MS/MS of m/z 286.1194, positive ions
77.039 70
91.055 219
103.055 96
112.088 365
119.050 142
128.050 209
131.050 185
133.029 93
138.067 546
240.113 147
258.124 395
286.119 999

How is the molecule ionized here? [M+H]+
Mass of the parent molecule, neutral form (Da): 285.1113
Formula: C15H15N3O3
Label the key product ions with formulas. 258.124 C14H16N3O2+, 138.067 C6H8N3O+, 128.050 C9H6N+, 112.088 C5H10N3+, 91.055 C7H7+
Predicted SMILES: Cc1cc(NC(=O)C2Cc3ccccc3C(=O)O2)n(C)n1
MS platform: Bruker timsTOF Pro 2
Which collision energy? 20/40/60 eV combined
CCS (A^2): 167.4
